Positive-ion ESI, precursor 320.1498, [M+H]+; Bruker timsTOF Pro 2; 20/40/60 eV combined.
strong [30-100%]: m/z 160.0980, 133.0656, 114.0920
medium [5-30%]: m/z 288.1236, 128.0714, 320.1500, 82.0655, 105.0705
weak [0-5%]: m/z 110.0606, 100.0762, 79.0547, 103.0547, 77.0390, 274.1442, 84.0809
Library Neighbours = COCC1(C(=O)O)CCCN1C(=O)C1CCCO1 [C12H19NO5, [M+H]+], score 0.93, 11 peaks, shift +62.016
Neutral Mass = 319.1420
Formula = C17H21NO5
Smiles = COCC1(C(=O)O)CCCN1C(=O)Cc1ccc2c(c1)CCO2
